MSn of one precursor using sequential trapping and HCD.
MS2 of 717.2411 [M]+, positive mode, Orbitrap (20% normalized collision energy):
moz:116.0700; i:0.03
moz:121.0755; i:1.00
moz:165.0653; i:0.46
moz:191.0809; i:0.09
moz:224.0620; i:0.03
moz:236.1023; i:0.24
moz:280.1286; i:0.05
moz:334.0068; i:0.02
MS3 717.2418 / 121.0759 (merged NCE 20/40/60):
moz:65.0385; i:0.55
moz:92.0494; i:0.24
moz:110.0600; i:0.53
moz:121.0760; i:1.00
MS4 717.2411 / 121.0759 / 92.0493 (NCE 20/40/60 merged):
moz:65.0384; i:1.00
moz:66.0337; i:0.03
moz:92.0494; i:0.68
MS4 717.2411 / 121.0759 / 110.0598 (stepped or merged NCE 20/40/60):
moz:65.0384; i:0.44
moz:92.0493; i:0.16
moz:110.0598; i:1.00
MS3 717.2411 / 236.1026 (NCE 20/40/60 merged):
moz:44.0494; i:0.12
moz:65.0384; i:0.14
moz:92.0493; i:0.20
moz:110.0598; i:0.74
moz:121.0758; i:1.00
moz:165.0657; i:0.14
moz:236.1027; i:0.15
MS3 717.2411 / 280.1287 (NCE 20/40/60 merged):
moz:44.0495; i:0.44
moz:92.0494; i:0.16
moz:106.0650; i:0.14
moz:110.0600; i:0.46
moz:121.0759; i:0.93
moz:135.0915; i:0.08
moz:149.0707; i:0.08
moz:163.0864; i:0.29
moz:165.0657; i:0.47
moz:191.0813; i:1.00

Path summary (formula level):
C35H35F2N8O5S+, minus C28H26F2N6O5S gives C7H9N2+, minus CH3N gives C6H6N+
Write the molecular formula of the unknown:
C35H35F2N8O5S+
Name:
Isavuconazonium
Putative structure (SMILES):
CNCC(=O)OCc1cccnc1N(C)C(=O)OC(C)[n+]1cnn(CC(O)(c2cc(F)ccc2F)C(C)c2nc(-c3ccc(C#N)cc3)cs2)c1
